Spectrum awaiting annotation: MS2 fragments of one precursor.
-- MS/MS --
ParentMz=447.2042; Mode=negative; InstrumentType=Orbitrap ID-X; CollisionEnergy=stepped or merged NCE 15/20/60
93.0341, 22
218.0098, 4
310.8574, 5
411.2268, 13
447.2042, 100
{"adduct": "[M+Cl]-", "formula": "C24H32N2O4", "smiles": "O=C(NC1CCC(Oc2ccc(C(=O)O)cc2)CC1)NC12CC3CC(CC(C3)C1)C2", "name": "trans-AUCB"}
